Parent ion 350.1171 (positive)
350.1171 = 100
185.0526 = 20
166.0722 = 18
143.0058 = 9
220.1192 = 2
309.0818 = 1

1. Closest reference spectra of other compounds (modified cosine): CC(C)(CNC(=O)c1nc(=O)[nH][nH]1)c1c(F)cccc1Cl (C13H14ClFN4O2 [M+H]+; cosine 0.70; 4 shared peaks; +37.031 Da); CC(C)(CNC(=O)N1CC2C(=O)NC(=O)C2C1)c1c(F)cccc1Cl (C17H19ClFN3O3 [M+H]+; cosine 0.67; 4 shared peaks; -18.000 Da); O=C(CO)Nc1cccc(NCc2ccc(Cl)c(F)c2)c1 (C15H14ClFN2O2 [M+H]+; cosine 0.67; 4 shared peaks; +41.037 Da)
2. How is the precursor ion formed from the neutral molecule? [M+H]+
3. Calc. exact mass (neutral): 349.1106
4. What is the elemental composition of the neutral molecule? C16H17ClFN5O
5. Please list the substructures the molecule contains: benzene ring, pyrazole, pyrimidine, aryl fluoride, aryl chloride
6. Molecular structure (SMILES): CC(C)C(Nc1nc2c(cnn2C)c(=O)[nH]1)c1ccc(Cl)cc1F
7. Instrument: Orbitrap ID-X
8. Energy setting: NCE 15
